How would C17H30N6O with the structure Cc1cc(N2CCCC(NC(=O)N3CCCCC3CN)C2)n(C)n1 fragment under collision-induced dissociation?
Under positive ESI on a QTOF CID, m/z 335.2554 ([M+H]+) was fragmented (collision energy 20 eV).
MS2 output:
98.0968 205
115.1238 999
141.1039 21
178.1342 75
195.1618 70
221.1400 412
318.2292 203
335.2551 346
CCS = 177.7
